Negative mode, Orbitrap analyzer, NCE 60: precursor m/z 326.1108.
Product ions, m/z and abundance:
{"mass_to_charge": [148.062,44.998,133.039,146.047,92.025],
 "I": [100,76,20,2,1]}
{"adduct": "[M+HCOO]-", "formula": "C11H15N5O4", "class": "Nucleosides, nucleotides, and analogues / Purine nucleosides", "name": "N6-Methyladenosine", "smiles": "CNc1ncnc2c1ncn2C1OC(CO)C(O)C1O"}
